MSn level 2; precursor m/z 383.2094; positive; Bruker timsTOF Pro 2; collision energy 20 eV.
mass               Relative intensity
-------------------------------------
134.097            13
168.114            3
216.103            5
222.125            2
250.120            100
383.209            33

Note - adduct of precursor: [M+H]+. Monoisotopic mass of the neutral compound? 382.2005. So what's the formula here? C21H26N4O3. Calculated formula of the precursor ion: C21H27N4O3+. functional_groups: amide, lactam, benzene ring, pyrazole. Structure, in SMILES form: CCc1ccccc1N1CC(C(=O)Nc2cc(C3CCOCC3)[nH]n2)CC1=O.
